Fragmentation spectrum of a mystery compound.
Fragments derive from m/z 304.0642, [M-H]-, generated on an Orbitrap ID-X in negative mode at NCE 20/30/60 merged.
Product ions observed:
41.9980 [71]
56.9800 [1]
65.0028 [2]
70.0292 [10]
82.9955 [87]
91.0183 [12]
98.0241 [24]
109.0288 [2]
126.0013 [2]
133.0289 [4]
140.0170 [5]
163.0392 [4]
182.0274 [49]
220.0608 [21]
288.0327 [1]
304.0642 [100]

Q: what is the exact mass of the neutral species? 305.0722. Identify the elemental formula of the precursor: C15H14NO4S-. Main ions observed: 220.0608 C11H10NO4-, 182.0274 C8H8NO2S-, 98.0241 C4H4NO2-, 82.9955 C4H3S-, 41.9980 CNO-. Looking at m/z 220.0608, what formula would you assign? C11H10NO4-. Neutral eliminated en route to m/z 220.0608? C4H4S. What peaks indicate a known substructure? 41.9980 = cyanate. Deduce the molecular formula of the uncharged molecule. C15H15NO4S. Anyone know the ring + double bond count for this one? 9. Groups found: amide, alcohol, benzene ring, thiophene. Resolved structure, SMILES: CC(O)(CNC(=O)c1cccs1)c1ccc2c(c1)OCO2.
